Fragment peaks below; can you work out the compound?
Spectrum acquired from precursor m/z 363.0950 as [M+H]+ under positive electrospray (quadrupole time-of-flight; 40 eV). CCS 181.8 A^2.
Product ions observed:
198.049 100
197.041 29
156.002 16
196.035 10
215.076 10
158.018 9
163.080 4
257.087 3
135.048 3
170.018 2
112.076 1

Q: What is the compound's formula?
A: C15H20ClFN2O3S
Q: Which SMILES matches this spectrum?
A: CC(C)S(=O)(=O)CC(=O)NC1CCN(c2ccc(F)c(Cl)c2)C1
Q: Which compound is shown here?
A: N-[1-(3-chloro-4-fluorophenyl)pyrrolidin-3-yl]-2-(propane-2-sulfonyl)acetamide
